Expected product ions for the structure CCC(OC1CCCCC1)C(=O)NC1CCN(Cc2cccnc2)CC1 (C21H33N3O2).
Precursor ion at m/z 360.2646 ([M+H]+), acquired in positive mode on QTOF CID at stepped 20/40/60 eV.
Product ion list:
82.066 39
83.087 2
92.050 18
93.057 4
94.066 37
175.124 13
185.129 3
278.187 17
360.265 100
